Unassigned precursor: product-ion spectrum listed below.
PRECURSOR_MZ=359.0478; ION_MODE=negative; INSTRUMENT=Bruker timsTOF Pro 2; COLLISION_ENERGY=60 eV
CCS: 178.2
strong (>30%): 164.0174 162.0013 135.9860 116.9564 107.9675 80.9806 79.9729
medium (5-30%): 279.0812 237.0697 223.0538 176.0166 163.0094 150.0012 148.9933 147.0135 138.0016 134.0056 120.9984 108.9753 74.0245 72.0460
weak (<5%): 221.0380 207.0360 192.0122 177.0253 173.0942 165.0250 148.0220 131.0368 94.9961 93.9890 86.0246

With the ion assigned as [M-H]-, the free molecule has mass 359.0478 + 1.0073 = 360.0551.
Elemental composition C14H17ClN2O5S (+1.1 ppm, RDBE 7), picked from 156 formulas within 10 ppm.
My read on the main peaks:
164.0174 C8H6NOS-, loss of C6H10ClNO4
162.0013 C8H4NOS-, loss of C6H12ClNO4
150.0012 C7H4NOS-, loss of C7H12ClNO4
135.9860 C6H2NOS-, loss of C8H14ClNO4
134.0056 C7H4NS-, loss of C7H12ClNO5
116.9564 C4H2ClS-, loss of C10H14N2O5
80.9806 C4HS-, loss of C10H15ClN2O5
79.9729 C4S-, loss of C10H16ClN2O5
72.0460 C3H6NO-, loss of C11H10ClNO4S
Rough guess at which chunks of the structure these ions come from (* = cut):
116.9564 *c1ccc(Cl)s1
80.9806 *c1ccc(*)s1
79.9729 *c1ccc(*)s1
Which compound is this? 2-(N-{[4-(5-chlorothiophene-2-carbonyl)morpholin-2-yl]methyl}acetamido)acetic acid, C14H17ClN2O5S, SMILES CC(=O)N(CC(=O)O)CC1CN(C(=O)c2ccc(Cl)s2)CCO1.
The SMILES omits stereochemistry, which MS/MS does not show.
